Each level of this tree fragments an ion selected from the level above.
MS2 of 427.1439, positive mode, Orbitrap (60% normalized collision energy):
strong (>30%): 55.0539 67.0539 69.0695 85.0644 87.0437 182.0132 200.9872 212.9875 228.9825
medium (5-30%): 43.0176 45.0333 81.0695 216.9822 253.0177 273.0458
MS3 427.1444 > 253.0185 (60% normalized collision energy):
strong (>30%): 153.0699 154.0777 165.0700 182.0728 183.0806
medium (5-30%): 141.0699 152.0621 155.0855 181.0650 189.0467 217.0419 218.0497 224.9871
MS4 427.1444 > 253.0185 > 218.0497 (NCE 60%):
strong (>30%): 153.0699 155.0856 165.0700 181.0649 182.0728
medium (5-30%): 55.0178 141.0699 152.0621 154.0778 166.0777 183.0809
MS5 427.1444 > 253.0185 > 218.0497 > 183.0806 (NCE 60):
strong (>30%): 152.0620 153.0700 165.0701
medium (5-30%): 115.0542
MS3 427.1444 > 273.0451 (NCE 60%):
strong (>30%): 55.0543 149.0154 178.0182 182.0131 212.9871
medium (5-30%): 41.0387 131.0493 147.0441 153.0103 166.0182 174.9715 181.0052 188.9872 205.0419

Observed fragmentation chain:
C22H29Cl2O4+ -(C9H18O3)-> C13H11Cl2O+ -(Cl)-> C13H11ClO+ -(Cl)-> C13H11O+
C22H29Cl2O4+ -(C9H14O2)-> C13H15Cl2O2+
adduct: [M+H]+
formula: C22H28Cl2O4
name: DCPIB
smiles: CCCCC1(C2CCCC2)Cc2cc(OCCCC(=O)O)c(Cl)c(Cl)c2C1=O
